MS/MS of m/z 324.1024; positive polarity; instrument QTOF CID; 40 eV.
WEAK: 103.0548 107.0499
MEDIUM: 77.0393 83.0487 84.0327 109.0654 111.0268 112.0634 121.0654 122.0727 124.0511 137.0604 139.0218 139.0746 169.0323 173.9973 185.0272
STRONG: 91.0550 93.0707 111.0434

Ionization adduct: [M+H]+. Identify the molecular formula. C14H17N3O4S. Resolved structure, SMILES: CCOc1cncc(NS(=O)(=O)c2cc(C)ccc2OC)n1.
